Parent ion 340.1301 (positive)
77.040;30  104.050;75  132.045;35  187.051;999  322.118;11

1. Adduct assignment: [M+H]+
2. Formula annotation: C18H17N3O4
3. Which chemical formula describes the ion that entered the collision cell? C18H18N3O4+
4. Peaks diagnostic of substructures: 77.040 = phenyl
5. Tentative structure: N(C(=O)c1nn(-c2ccccc2)cc1O)c1ccc(OC)c(OC)c1
6. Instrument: Bruker timsTOF Pro 2
7. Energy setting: 40 eV
8. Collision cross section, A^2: 186.2
